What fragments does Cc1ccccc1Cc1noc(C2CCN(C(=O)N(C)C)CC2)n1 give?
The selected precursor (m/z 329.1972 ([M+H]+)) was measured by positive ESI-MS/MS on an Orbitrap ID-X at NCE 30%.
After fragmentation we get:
BIG PEAKS (30-100%)	72.044 [C3H6NO+], 105.070 [C8H9+], 112.076 [C6H10NO+], 173.071 [C10H9N2O+], 284.140 [C16H18N3O2+]
MID-SIZE PEAKS (5-30%)	84.081 [C5H10N+], 145.076 [C9H9N2+], 147.092 [C9H11N2+]
